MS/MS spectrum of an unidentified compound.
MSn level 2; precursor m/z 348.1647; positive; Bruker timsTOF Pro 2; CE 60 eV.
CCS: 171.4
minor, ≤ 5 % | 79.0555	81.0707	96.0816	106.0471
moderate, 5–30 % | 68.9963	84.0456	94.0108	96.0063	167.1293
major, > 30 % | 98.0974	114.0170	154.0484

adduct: [M+H]+
formula: C14H20F3N5O2
smiles: CC(C)(NC(=O)C(F)(F)F)C(=O)N1CCCC(Cn2cncn2)C1
